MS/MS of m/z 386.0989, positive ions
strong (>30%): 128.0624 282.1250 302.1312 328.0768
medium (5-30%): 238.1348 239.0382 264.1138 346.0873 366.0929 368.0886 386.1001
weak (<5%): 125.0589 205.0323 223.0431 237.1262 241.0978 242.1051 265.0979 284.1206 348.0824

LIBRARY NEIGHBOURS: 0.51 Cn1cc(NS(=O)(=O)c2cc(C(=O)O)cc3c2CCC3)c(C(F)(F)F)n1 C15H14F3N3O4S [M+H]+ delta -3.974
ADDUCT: [M+H]+
FORMULA: C16H17F2N3O4S
FRAGMENTS: 366.0929 C16H17FN3O4S+, 346.0873 C16H16N3O4S+, 128.0624 C5H7FN3+
SMILES: Cc1[nH]nc(C(F)F)c1NS(=O)(=O)c1cc(C(=O)O)cc2c1CCCC2
NAME: 4-{[3-(difluoromethyl)-5-methyl-1H-pyrazol-4-yl]sulfamoyl}-5,6,7,8-tetrahydronaphthalene-2-carboxylic acid
INSTRUMENT: Bruker timsTOF Pro 2
COLLISION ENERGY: 20 eV
CCS: 183.8
